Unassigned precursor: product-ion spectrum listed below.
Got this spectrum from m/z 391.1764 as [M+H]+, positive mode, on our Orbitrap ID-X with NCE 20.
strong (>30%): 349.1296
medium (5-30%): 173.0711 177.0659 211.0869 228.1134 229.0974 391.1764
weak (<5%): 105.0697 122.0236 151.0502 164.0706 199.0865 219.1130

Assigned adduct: [M+H]+. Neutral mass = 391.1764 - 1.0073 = 390.1691 Da.
Filtering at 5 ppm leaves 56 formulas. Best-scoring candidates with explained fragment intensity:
C22H22N4O3 -0.2 ppm, 100%
C13H24FN8O3P -0.5 ppm, 99%
C12H20F2N10O3 +0.9 ppm, 100%
C17H23ClN8O +2.0 ppm, 82%
C16H23N8O2P +2.5 ppm, 100%
Candidate C22H22N4O3 preferred (-0.2 ppm, RDBE 14); candidates such as C12H20F2N10O3 achieve the same coverage only with more heteroatom kinds.
Explaining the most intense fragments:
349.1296 C19H17N4O3+, loss of propene (C3H6)
228.1134 C13H14N3O+, loss of C9H9NO2
211.0869 C13H11N2O+, loss of C9H12N2O2
177.0659 C9H9N2O2+, loss of C13H14N2O
173.0711 C10H9N2O+, loss of C12H14N2O2
Parts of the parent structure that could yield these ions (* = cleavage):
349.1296 *Oc1ccc(C(=O)N2CC(n3nc(-c4ccccc4)ccc3=O)C2)cn1
228.1134 *N1CC(n2nc(-c3ccccc3)ccc2=O)C1
211.0869 *CC(C*)n1nc(-c2ccccc2)ccc1=O
173.0711 *n1nc(-c2ccccc2)ccc1=O
Result: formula C22H22N4O3, SMILES CC(C)Oc1ccc(C(=O)N2CC(n3nc(-c4ccccc4)ccc3=O)C2)cn1
